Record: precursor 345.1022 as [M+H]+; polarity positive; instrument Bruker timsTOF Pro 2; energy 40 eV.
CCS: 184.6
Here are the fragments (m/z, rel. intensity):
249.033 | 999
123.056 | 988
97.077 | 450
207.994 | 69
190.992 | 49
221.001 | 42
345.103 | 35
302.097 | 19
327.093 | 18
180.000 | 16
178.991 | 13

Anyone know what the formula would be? C16H16N4O3S
Functional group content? amide, benzene ring, pyrazole, thiazole
Propose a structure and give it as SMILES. Cc1cc(C(=O)Nc2nc3cc4c(cc3s2)OCCCO4)n(C)n1
